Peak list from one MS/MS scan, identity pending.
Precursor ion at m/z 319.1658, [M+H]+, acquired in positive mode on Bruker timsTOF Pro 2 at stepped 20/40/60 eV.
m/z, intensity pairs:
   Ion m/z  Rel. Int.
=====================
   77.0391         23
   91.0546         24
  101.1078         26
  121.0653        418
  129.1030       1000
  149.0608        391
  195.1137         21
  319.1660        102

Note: [M+H]+ assumed; M = 319.1658 - 1.0073 = 318.1585 Da.
My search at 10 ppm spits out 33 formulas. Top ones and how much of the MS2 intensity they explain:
C10H22N8O2S -0.4 ppm, 100%
C17H22N2O4 +1.8 ppm, 100%
C11H23N6O3P +5.0 ppm, 100%
C10H19FN8O3 +6.6 ppm, 100%
Result: C17H22N2O4 (+1.8 ppm, RDBE 8). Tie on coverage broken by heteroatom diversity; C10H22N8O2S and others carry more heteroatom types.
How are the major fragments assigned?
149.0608 C9H9O2+, loss of C8H14N2O2
129.1030 C6H13N2O+, loss of C11H10O3
121.0653 C8H9O+, loss of C9H14N2O3
Assigned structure COc1ccc2c(c1)OCC2CC(=O)N(C)C1CCN(C)C1=O; molecular formula C17H22N2O4.
